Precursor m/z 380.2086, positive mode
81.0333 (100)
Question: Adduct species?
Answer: [M+H]+
Question: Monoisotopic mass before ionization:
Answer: 379.2008
Question: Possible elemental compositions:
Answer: C21H25N5O2 (+1.3 ppm), C13H29N7O4S (+3.0 ppm), C17H31ClFN3O3 (-6.5 ppm), C14H30FN7S2 (+6.6 ppm), C18H26F5N3 (-8.9 ppm); 43 CHNOPSFCl formulas within 10 ppm
Question: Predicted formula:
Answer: C21H25N5O2
Question: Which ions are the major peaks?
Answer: 81.0333 C5H5O+
Question: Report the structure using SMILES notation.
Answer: c1ccnc(N2CCCC(NC(=O)c3cc(C)n(Cc4ccco4)c3C)C2)n1
Question: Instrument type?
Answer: Bruker timsTOF Pro 2
Question: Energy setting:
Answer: 60 eV
Question: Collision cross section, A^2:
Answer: 193.4
